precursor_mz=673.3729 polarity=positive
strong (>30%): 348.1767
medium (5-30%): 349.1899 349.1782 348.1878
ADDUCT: [2M+Na]+
NEUTRAL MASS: 325.1903
FORMULA: C18H23N5O
INSTRUMENT: Bruker timsTOF Pro 2
COLLISION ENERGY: 40 eV
